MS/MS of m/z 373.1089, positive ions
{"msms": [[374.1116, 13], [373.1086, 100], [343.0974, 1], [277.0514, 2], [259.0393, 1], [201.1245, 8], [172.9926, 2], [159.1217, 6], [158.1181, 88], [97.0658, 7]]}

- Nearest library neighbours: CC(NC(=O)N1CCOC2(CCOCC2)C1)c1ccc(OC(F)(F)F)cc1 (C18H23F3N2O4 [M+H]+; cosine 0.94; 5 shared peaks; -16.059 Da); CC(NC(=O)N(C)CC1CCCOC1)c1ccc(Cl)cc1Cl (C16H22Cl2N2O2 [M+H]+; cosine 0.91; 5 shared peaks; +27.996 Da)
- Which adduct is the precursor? [M+H]+
- What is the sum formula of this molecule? C17H22Cl2N2O3
- Which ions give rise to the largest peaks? 201.1245 C9H17N2O3+; 158.1181 C8H16NO2+; 97.0658 C6H9O+
- Rings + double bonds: 7
- Putative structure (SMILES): CC(NC(=O)N1CCOC2(CCOCC2)C1)c1cc(Cl)ccc1Cl
- What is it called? N-[(1R)-1-(2,5-dichlorophenyl)ethyl]-1,9-dioxa-4-azaspiro[5.5]undecane-4-carboxamide
- Instrument: Bruker timsTOF Pro 2
- Collision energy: 20 eV
- Collision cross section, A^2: 185.4
